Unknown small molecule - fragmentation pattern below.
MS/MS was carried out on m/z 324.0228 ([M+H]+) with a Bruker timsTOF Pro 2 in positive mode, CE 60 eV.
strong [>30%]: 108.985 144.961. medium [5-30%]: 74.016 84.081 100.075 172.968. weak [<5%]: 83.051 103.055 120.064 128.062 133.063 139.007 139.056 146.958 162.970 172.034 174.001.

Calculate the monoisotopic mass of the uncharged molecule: 323.0150
Assign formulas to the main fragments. 144.961 C6H3Cl2+, 108.985 C6H2Cl+, 84.081 C5H10N+
So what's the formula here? C12H15Cl2NO3S
Which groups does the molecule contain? sulfonamide, benzene ring, morpholine, aryl chloride
Common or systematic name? 4-(3,5-dichlorobenzenesulfonyl)-2-ethylmorpholine
Any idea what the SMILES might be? CCC1CN(S(=O)(=O)c2cc(Cl)cc(Cl)c2)CCO1
